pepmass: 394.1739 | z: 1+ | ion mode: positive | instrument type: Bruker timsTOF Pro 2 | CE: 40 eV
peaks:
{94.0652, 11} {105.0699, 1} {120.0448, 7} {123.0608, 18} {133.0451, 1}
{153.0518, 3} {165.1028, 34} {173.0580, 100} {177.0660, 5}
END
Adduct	[M+H]+
Formula	C20H22F3N3O2
Smiles	CCNC(=O)c1cccc(NC(=O)CNC(c2ccc(C)cc2)C(F)(F)F)c1
